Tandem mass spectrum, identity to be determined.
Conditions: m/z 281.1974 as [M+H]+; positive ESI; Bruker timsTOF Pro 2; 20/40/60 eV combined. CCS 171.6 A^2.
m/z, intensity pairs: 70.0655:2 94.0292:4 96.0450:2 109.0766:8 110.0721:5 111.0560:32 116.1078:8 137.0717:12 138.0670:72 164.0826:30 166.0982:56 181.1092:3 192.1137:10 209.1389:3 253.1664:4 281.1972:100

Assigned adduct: [M+H]+. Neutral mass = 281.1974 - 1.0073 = 280.1901 Da.
Considering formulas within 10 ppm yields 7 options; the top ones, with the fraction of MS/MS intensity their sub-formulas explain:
C14H24N4O2 +0.7 ppm, 99%
C11H25FN4O3 -3.4 ppm, 4%
C9H25ClN8 +3.8 ppm, 73%
C12H23F3N4 +9.4 ppm, 6%
m/z 111.0560 -> C5H7N2O+ (from C14H24N4O2); no match within C9H25ClN8.
Fragment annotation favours C14H24N4O2, with a +0.7 ppm error and RDBE of 5.
Consistent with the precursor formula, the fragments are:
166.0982 C8H12N3O+, loss of C6H13NO
164.0826 C8H10N3O+, loss of C6H15NO
138.0670 C6H8N3O+, loss of C8H17NO
137.0717 C7H9N2O+, loss of C7H16N2O
111.0560 C5H7N2O+, loss of C9H18N2O
Structural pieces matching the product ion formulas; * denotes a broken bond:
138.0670 *N(*)c1cc(OCC)ncn1
111.0560 *COc1cc(*)ncn1
Formula C14H24N4O2 - structure CCOc1cc(N2CCN(C(CC)CO)CC2)ncn1.
